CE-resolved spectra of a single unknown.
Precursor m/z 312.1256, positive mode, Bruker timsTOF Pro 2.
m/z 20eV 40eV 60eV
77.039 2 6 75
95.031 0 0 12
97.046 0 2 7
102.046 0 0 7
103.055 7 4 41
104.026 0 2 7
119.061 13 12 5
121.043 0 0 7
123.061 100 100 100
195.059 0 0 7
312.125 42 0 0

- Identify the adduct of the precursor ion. [M+H]+
- So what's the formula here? C16H14FN5O
- In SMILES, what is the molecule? Cc1cc(CNC(=O)c2ccc(-n3cnnn3)cc2)ccc1F
